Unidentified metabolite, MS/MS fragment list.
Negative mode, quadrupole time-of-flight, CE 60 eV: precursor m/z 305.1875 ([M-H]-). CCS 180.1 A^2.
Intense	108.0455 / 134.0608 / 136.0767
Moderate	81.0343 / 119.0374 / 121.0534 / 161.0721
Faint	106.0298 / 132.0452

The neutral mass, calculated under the [M-H]- assumption, is 305.1875 + 1.0073 = 306.1948 Da.
Searched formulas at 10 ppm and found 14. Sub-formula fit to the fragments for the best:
C10H26N8OS -0.8 ppm, 70%
C17H26N2O3 +1.4 ppm, 100%
C11H27N6O2P +4.8 ppm, 70%
C10H23FN8O2 +6.5 ppm, 72%
C15H25F3N2O +9.4 ppm, 70%
Preferred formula C17H26N2O3 -- +1.4 ppm, RDBE 6, strongest fragment support.
Main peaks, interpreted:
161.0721 C9H9N2O-, loss of C8H16O2
136.0767 C8H10NO-, loss of C9H15NO2
134.0608 C8H8NO-, loss of C9H17NO2
132.0452 C8H6NO-, loss of C9H19NO2
121.0534 C7H7NO-, loss of C10H18NO2
119.0374 C7H5NO-, loss of C10H20NO2
108.0455 C6H6NO-, loss of C11H19NO2
81.0343 C5H5O-, loss of C12H20N2O2
The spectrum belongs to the C17H26N2O3 compound CCCC1(CO)CCN(C(=O)c2cc(C)c(CC)nc2O)C1.
